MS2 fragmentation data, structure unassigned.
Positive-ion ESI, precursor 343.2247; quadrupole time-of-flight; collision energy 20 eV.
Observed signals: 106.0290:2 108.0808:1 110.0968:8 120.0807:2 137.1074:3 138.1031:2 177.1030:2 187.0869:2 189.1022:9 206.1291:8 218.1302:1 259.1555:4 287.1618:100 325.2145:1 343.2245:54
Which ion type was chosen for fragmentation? [M+H]+. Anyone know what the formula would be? C18H26N6O. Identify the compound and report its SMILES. CC(C)(C)n1cc(CNC2CCN(C(=O)c3ccncc3)CC2)nn1.
